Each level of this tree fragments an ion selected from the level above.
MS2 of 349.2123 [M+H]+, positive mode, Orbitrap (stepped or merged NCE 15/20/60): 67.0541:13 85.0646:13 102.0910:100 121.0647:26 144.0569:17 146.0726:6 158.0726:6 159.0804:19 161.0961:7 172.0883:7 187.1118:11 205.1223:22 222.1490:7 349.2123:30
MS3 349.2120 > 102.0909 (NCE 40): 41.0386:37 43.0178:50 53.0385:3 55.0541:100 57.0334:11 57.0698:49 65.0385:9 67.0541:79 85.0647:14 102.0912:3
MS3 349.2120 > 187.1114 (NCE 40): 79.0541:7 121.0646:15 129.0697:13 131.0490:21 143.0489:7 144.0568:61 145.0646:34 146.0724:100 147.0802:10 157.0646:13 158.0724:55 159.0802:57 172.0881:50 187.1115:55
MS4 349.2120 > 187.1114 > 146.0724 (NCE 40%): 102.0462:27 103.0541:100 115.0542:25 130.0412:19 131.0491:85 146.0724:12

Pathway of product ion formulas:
C19H29N2O4+ -(C14H17NO3)-> C5H12NO+
C19H29N2O4+ -(C6H14N2O3)-> C13H15O+ -(C3H5)-> C10H10O+
Formula: C19H28N2O4
Smiles: COc1ccc(C2(CNC(=O)NC3CCOCC3)CCOCC2)cc1
